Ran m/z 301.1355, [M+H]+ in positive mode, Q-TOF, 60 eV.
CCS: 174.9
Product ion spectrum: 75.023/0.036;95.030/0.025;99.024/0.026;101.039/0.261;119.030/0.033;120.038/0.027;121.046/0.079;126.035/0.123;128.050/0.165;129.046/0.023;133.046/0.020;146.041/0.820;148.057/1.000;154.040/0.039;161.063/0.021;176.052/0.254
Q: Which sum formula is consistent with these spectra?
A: C17H17FN2O2
Q: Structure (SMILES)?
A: O=C(c1cnc2ccc(F)cc2c1)N1CCOC(C2CC2)C1
